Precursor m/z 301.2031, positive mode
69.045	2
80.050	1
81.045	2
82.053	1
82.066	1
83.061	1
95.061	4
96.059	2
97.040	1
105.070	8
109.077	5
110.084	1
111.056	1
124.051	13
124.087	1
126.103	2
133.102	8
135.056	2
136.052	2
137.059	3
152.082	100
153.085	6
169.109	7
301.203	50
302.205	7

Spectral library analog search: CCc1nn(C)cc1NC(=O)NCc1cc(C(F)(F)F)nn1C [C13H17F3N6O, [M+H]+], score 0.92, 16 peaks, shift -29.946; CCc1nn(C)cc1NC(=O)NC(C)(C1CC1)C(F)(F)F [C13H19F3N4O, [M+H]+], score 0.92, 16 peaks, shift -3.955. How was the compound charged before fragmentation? [M+H]+. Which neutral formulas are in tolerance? C17H24N4O (+2.7 ppm), C12H24F4N4 (+7.0 ppm), C14H28N4OS (-8.5 ppm); 11 CHNOPSFCl formulas within 10 ppm. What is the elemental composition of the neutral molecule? C17H24N4O. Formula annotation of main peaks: 169.109 C7H13N4O+; 152.082 C7H10N3O+; 133.102 C10H13+; 124.051 C5H6N3O+; 109.077 C6H9N2+; 95.061 C5H7N2+. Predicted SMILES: CCc1nn(C)cc1NC(=O)NC(C)(C)c1ccccc1C. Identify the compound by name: 3-(3-ethyl-1-methyl-1H-pyrazol-4-yl)-1-[2-(2-methylphenyl)propan-2-yl]urea. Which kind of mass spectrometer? Bruker timsTOF Pro 2. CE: stepped 20/40/60 eV. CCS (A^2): 174.1.
